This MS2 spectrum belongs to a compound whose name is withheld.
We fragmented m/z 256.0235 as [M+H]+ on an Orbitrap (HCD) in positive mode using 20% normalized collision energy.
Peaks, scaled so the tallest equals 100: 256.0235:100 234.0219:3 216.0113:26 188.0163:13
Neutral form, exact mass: 255.0166
Formula, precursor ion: C11H8F2NO2S+
Exercise: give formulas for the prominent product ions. 216.0113 C11H6NO2S+, 188.0163 C10H6NOS+
m/z 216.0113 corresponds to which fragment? C11H6NO2S+
Neutral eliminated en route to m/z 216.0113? F2H2
Which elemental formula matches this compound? C11H7F2NO2S
Anyone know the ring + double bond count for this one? 8
Anyone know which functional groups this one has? carboxylic acid, benzene ring, thiazole
Please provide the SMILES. O=C(O)c1sc(-c2ccccc2)nc1C(F)F
